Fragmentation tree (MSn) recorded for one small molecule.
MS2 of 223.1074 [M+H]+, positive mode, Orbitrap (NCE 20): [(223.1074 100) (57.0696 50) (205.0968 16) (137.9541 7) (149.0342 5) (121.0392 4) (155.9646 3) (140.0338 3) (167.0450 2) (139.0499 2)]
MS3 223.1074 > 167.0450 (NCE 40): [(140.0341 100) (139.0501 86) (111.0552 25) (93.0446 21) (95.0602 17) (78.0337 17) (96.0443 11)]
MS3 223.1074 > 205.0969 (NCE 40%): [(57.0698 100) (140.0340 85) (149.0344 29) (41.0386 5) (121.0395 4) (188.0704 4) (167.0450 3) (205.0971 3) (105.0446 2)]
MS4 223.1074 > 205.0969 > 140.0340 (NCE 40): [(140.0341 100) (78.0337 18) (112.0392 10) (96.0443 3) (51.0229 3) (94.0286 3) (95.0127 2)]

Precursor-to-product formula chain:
C11H15N2O3+ -(C4H8)-> C7H7N2O3+
C11H15N2O3+ -(H2O)-> C11H13N2O2+
Which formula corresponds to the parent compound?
C11H14N2O3
Molecular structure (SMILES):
CC(C)(C)C(=O)Nc1ccc(C(=O)O)cn1
